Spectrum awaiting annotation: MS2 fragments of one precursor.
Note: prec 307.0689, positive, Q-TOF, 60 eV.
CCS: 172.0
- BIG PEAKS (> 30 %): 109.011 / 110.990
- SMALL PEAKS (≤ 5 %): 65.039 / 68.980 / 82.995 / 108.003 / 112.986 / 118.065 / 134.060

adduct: [M+H]+
formula: C13H14N4OS2
smiles: CCc1nnc(SCc2ncc(-c3cccs3)o2)n1C
